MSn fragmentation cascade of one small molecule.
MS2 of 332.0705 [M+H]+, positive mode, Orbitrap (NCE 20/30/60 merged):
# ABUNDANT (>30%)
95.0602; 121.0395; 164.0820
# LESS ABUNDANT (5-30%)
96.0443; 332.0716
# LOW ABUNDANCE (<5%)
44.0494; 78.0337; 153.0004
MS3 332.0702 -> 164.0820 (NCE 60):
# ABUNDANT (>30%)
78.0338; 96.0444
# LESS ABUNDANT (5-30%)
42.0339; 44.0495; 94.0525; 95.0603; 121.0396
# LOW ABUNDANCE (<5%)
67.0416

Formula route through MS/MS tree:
C15H14N3O4S+ -(C7H4O3S)-> C8H10N3O+
{"formula": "C15H13N3O4S", "smiles": "CN1C(C(=O)Nc2ccccn2)=C(O)c2ccccc2S1(=O)=O", "name": "piroxicam"}
